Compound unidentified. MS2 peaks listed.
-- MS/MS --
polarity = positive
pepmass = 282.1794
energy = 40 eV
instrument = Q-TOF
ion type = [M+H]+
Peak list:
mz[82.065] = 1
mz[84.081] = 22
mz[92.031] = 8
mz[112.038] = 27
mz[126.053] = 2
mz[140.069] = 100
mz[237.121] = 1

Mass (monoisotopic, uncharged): 281.1715. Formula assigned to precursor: C12H23F3N3O+. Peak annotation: 140.069 C5H9F3N+; 112.038 C3H5F3N+; 84.081 C5H10N+. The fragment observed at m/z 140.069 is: C5H9F3N+. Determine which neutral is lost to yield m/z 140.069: C7H14N2O. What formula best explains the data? C12H22F3N3O. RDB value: 2. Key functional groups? tertiary amine, urea, pyrrolidine, trifluoromethyl. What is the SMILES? CCNC(=O)N1CCC(CN(CC)CC(F)(F)F)C1.
